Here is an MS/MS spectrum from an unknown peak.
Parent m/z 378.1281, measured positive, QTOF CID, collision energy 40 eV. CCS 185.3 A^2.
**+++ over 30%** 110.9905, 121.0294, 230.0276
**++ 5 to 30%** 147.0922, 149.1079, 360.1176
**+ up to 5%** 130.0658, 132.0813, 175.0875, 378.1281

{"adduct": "[M+H]+", "formula": "C21H19N3O2S", "smiles": "O=C(Nc1ccc(C(=O)N2CCCC2c2cccnc2)cc1)c1cccs1"}
